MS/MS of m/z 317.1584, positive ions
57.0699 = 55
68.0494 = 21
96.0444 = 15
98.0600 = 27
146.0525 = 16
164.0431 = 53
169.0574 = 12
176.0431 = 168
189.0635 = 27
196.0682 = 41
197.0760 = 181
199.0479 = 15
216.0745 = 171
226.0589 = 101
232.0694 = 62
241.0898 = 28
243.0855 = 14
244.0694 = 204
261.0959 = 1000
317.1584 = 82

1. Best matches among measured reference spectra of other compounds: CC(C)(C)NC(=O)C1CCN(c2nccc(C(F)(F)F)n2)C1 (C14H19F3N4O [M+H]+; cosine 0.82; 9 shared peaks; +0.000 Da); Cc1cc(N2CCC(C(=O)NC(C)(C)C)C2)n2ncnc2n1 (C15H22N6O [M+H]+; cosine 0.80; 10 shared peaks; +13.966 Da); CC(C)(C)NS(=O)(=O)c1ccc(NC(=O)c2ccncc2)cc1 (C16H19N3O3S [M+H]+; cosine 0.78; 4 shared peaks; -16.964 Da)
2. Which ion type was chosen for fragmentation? [M+H]+
3. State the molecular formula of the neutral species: C14H19F3N4O
4. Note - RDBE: 6
5. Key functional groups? amide; pyrrolidine; pyrimidine; trifluoromethyl
6. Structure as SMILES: CC(C)(C)NC(=O)C1CCN(c2cc(C(F)(F)F)ncn2)C1
7. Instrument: Orbitrap ID-X
8. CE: NCE 60
